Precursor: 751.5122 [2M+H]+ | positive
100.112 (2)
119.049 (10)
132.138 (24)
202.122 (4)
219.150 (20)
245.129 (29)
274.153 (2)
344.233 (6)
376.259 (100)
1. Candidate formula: C21H33N3O3
2. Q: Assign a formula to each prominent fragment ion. 376.259 C21H34N3O3+; 245.129 C14H17N2O2+; 132.138 C7H18NO+
3. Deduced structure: COC(CNC(=O)NC1CCN(C(=O)c2ccc(C)cc2)CC1)C(C)(C)C
4. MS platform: Bruker timsTOF Pro 2
5. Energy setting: 20/40/60 eV combined
6. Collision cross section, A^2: 288.5
